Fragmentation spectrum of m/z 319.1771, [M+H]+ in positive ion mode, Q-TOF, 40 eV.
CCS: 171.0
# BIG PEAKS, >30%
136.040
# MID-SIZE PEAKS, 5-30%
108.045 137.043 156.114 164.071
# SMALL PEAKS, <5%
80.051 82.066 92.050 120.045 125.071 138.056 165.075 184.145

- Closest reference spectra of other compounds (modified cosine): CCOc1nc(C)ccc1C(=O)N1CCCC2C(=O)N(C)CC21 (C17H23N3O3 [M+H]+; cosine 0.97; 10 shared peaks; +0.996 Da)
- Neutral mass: 318.1692
- Candidate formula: C16H22N4O3
- Fragmentation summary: 164.071 C9H10NO2+; 156.114 C7H14N3O+; 136.040 C7H6NO2+; 108.045 C6H6NO+
- Groups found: amide; urea; pyridine; piperidine
- What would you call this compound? (3aR,7aS)-5-(2-ethoxy-6-methylpyridine-3-carbonyl)-1-methyl-octahydro-1H-imidazo[4,5-c]pyridin-2-one
- Suggested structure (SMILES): CCOc1nc(C)ccc1C(=O)N1CCC2C(C1)NC(=O)N2C
